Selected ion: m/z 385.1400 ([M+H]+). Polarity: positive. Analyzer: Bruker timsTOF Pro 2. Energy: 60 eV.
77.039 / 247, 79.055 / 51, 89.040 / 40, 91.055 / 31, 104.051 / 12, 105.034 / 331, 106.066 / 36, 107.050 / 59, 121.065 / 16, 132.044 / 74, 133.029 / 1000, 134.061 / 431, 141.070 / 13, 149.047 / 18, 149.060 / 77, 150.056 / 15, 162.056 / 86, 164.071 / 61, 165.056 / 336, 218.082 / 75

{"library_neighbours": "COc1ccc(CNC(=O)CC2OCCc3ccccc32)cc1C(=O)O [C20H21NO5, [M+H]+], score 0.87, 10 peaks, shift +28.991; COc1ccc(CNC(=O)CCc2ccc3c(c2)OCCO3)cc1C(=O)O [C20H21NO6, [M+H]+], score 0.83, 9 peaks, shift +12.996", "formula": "C20H20N2O6", "fragments": "218.082 C12H12NO3+; 165.056 C9H9O3+; 162.056 C9H8NO2+; 149.060 C9H9O2+; 134.061 C8H8NO+; 133.029 C8H5O2+; 105.034 C7H5O+; 77.039 C6H5+", "smiles": "c1(CNC(=O)CCN2C(=O)COc3ccccc32)ccc(OC)c(C(=O)O)c1", "name": "2-methoxy-5-{[3-(3-oxo-3,4-dihydro-2H-1,4-benzoxazin-4-yl)propanamido]methyl}benzoic acid"}
